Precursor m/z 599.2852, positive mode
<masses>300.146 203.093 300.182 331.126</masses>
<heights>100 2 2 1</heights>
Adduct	[2M+H]+
Formula	C15H17N5O2
Fragments	300.146 C15H18N5O2+
Groups	lactam, urea, benzene ring, pyrazole
Smiles	CN1CC(NC(=O)Nc2cnn(-c3ccccc3)c2)CC1=O
Name	3-(1-methyl-5-oxopyrrolidin-3-yl)-1-(1-phenyl-1H-pyrazol-4-yl)urea
Instrument	Bruker timsTOF Pro 2
Collision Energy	20 eV
Ccs	238.4
